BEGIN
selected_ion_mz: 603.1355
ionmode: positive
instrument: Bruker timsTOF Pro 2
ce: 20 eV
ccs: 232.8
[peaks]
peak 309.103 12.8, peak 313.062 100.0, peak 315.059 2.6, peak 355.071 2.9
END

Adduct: [2M+Na]+
Formula: C14H14N2O3S
